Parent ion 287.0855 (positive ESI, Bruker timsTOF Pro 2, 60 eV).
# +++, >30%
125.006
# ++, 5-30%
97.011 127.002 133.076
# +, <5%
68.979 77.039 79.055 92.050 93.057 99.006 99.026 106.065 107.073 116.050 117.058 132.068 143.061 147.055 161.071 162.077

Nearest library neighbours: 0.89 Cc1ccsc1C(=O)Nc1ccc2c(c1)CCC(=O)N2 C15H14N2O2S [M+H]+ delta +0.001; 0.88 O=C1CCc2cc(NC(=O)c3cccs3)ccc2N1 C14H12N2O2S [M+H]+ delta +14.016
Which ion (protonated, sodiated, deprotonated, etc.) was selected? [M+H]+
Empirical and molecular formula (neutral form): C15H14N2O2S
Which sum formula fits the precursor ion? C15H15N2O2S+
What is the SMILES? Cc1ccc(C(=O)Nc2ccc3c(c2)CCC(=O)N3)s1
What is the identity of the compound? 5-methyl-N-(2-oxo-1,2,3,4-tetrahydroquinolin-6-yl)thiophene-2-carboxamide
